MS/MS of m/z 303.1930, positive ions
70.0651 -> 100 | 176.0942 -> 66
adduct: [M+H]+
formula: C15H22N6O
fragments: 70.0651 C4H8N+
smiles: CC(=O)N(C)C1CCN(c2c(C)c(C)nc3ncnn23)CC1
instrument: Orbitrap ID-X
collision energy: 60% (normalized)
